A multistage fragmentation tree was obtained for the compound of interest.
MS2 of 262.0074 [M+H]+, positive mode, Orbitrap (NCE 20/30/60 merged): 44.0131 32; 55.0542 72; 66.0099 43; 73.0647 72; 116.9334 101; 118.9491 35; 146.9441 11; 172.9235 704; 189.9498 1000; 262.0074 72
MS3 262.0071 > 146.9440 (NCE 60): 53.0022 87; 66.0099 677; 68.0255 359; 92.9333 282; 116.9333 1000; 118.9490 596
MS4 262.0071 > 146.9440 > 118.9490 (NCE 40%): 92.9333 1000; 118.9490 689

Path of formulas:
C9H13BrNO3+ -(C5H9NO2)-> C4H4BrO+ -(CO)-> C3H4Br+
{"formula": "C9H12BrNO3", "smiles": "CC(C)(CO)NC(=O)c1ccc(Br)o1"}
